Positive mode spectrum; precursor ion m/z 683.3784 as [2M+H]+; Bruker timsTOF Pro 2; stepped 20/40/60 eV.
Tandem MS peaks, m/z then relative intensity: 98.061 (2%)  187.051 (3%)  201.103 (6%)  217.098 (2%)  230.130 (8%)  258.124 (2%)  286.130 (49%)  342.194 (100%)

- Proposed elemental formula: C18H23N5O2
- SMILES: CC(C)(C)n1cc(C(=O)Nc2ccc(C(=O)N3CCCC3)cc2)nn1
- What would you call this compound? 1-tert-butyl-N-[4-(pyrrolidine-1-carbonyl)phenyl]-1H-1,2,3-triazole-4-carboxamide
